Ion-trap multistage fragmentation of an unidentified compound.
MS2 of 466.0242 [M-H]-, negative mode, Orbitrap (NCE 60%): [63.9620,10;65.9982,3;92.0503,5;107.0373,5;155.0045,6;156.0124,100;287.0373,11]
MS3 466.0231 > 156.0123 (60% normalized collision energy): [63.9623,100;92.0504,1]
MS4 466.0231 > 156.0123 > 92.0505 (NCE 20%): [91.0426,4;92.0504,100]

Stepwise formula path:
C20H12ClF3N3O3S- -(C14H6ClF3N2O)-> C6H6NO2S- -(O2S)-> C6H6N-
Which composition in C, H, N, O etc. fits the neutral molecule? C20H13ClF3N3O3S. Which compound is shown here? Lp-PLA2-IN-3. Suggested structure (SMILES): N#Cc1cc(NS(=O)(=O)c2ccc(N)cc2)ccc1Oc1ccc(Cl)c(C(F)(F)F)c1.
